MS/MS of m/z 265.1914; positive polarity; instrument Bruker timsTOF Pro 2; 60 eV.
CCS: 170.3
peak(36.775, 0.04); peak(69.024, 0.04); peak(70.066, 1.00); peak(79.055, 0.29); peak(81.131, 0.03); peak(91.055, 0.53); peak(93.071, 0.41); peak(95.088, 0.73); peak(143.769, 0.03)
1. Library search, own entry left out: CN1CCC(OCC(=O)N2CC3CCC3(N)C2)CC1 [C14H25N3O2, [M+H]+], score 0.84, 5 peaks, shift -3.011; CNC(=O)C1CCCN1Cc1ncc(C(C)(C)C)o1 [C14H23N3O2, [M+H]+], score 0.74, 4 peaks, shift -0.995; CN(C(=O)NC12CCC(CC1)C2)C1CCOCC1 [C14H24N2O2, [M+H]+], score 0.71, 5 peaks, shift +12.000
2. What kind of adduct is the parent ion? [M+H-H2O]+
3. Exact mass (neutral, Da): 282.1943
4. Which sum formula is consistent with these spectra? C15H26N2O3
5. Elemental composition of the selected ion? C15H25N2O2+
6. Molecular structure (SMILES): CCC(=O)N1CCC(NC(=O)CC2(O)CCCCC2)C1
